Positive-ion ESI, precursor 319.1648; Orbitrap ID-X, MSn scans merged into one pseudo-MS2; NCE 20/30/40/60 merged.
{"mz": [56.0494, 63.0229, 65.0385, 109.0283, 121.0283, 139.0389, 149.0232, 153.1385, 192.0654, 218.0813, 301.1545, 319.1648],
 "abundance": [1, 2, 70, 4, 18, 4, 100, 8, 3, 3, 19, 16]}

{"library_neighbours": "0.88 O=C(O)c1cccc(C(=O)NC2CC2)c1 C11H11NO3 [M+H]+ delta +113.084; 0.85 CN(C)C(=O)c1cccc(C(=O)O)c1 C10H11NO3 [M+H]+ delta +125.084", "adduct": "[M+H]+", "neutral_mass": "318.1580", "candidate_formulas": "C12H23ClN6O2 (+1.3 ppm), C17H22N2O4 (-1.4 ppm), C17H28ClFS (-2.8 ppm); 19 CHNOPSFCl formulas within 5 ppm", "formula": "C17H22N2O4", "precursor_ion": "C17H23N2O4+", "smiles": "C1CN(CC(O)C2CC2)CCN1C(=O)c1ccc2c(c1)OCO2"}
